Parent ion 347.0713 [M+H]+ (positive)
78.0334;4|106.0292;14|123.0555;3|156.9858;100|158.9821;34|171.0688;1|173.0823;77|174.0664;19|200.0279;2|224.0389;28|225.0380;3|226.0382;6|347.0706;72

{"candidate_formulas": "C10H16F2N2O7S (-1.7 ppm), C16H12ClFN4O2 (+2.1 ppm), C11H13Cl2FN8 (+4.6 ppm), C11H21Cl2N2O4P (+7.0 ppm), C11H14F4N2O4S (+8.6 ppm); 121 CHNOPSFCl formulas within 10 ppm", "formula": "C16H12ClFN4O2", "precursor_ion": "C16H13ClFN4O2+", "fragments": "224.0389 C10H8ClFN3+; 174.0664 C9H8N3O+; 173.0823 C9H9N4+; 156.9858 C7H3ClFO+; 78.0334 C5H4N+", "smiles": "C(=O)(NCCc1noc(-c2ccccn2)n1)c1cc(Cl)ccc1F", "instrument": "Bruker timsTOF Pro 2", "collision_energy": "20 eV", "ccs": "174.3"}
